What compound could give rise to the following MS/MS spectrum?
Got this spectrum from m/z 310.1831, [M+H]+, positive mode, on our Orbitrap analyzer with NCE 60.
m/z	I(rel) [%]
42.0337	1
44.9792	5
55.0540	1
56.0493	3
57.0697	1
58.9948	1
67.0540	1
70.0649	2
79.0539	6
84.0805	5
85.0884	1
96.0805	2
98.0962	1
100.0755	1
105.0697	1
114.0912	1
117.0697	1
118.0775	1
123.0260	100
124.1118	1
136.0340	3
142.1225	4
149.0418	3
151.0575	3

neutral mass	309.1763
precursor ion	C17H28NO2S+
formula	C17H27NO2S
groups	tertiary amine; thioether; benzene ring; morpholine
smiles	Cc1ccc(SCCOCCN2CC(C)OC(C)C2)cc1
name	2-(2,6-dimethyl-4-morpholinyl)ethyl 2-[(4-methylphenyl)sulfanyl]ethyl ether
